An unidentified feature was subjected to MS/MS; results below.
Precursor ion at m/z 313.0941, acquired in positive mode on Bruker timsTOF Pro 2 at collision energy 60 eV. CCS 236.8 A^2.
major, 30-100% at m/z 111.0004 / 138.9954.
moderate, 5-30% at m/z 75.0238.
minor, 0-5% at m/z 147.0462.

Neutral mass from [M+H]+: 313.0941 - 1.0073 = 312.0868 Da.
Mass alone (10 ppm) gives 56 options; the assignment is C14H17ClN2O4, error -2.8 ppm, RDBE 7.
Taking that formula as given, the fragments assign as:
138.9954 C7H4ClO+, loss of C7H14N2O3
111.0004 C6H4Cl+, loss of C8H14N2O4
75.0238 C6H3+, loss of C8H15ClN2O4
The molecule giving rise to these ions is CC(C)N(CC(=O)O)C(=O)CNC(=O)c1cccc(Cl)c1 (C14H17ClN2O4).
